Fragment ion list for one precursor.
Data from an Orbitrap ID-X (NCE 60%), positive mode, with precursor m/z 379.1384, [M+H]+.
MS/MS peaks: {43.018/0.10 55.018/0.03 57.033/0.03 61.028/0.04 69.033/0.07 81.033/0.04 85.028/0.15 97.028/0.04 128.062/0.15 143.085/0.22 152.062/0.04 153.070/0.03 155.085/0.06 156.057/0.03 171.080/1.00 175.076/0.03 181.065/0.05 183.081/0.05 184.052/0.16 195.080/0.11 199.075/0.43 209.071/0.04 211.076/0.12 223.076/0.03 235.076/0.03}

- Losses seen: C6H12O6 (a hexose) to 199.075
- Anyone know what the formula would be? C19H22O8
- Chemotaxonomic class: Carbohydrates and carbohydrate conjugates
- Which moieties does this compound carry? ketone, phenol, alcohol, glycoside, benzene ring
- What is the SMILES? CC(=O)c1c(C)cc2cccc(O)c2c1OC1OC(CO)C(O)C(O)C1O
